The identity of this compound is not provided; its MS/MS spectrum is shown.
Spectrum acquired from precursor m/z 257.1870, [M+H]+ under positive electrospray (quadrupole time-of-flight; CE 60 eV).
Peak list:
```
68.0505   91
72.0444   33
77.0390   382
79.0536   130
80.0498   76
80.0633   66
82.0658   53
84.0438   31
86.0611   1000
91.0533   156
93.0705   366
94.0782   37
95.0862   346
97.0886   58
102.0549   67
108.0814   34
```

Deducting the [M+H]+ adduct from the precursor gives 257.1870 - 1.0073 = 256.1797 Da.
Got 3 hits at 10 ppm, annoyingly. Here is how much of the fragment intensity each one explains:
C13H24N2O3 +4.0 ppm, 82%
C11H21FN6 -5.7 ppm, 64%
C13H24F4 -6.6 ppm, 0%
m/z 86.0611 fits C13H24N2O3 (as C4H8NO+) and rules out C11H21FN6.
Note: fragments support C13H24N2O3 best. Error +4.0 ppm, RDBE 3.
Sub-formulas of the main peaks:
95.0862 C7H11+, loss of C6H14N2O3
93.0705 C7H9+, loss of C6H16N2O3
91.0533 C7H7+, loss of C6H18N2O3
86.0611 C4H8NO+, loss of C9H17NO2
79.0536 C6H7+, loss of C7H18N2O3
Explained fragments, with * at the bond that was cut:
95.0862 *C1CC(*)(C)C1(C)C
93.0705 *C1CC(*)(C)C1(C)C
86.0611 *C1CNCCO1
Structure: COC1(C)CC(NC(=O)C2CNCCO2)C1(C)C (C13H24N2O3).
